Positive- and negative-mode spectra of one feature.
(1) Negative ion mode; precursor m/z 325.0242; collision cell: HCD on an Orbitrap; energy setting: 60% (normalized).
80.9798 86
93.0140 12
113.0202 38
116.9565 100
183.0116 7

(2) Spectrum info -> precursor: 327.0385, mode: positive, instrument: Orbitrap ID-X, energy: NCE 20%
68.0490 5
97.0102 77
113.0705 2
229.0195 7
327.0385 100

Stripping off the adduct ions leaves 326.0315 from 325.0242 as [M-H]-, 326.0312 from 327.0385 as [M+H]+.
{"formula": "C14H15ClN2OS2", "fragments": "from the [M-H]- precursor, 116.9565 C4H2ClS-; 80.9798 C4HS-", "smiles": "O=C(NC1CCN(Cc2ccsc2)C1)c1ccc(Cl)s1"}
